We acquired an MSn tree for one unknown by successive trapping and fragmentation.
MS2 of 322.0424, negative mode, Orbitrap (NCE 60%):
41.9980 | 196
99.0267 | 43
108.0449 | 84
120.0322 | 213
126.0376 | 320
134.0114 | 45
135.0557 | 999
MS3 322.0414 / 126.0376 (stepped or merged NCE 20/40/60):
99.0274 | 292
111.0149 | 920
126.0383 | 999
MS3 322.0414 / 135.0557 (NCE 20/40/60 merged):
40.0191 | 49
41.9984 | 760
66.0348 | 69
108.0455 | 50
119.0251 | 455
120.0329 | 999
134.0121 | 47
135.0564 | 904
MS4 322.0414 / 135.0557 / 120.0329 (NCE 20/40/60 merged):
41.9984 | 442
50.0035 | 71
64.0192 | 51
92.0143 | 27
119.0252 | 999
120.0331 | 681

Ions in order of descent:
C14H13ClN3O2S-, minus C8H5ClN2O2 gives C6H8NS-
C14H13ClN3O2S-, minus C7H6ClNOS gives C7H7N2O-, minus CH3 gives C6H4N2O-
Adduct	[M-H]-
Formula	C14H14ClN3O2S
Smiles	Cc1sc(NC(=O)Nc2ccc(Cl)cc2)c(C(N)=O)c1C
